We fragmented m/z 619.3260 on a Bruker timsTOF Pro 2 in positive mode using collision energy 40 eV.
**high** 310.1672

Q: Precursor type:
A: [2M+H]+
Q: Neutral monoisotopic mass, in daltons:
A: 309.1590
Q: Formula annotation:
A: C17H19N5O
